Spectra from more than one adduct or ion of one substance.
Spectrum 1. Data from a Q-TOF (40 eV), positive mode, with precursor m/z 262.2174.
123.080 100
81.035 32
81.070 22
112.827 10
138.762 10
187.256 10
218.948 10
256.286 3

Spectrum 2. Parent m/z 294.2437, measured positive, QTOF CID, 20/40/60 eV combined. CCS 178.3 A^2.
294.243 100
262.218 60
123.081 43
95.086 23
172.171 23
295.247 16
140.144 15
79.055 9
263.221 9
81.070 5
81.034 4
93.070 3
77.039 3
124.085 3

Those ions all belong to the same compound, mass 293.2363 from 262.2174 as [M+H-CH3OH]+, 293.2364 from 294.2437 as [M+H]+.
1. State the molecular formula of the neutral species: C18H31NO2
2. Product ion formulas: from the [M+H]+ precursor, 262.218 C17H28NO+; 172.171 C10H22NO+; 140.144 C9H18N+; 123.081 C8H11O+; 95.086 C7H11+
3. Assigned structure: COCCC1(CNC(=O)C2C3CCCCC32)CCCCC1
